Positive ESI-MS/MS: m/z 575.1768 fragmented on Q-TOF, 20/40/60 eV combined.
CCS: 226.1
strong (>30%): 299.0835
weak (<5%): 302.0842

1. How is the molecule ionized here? [2M+Na]+
2. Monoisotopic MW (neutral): 276.0932
3. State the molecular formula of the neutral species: C14H16N2O2S
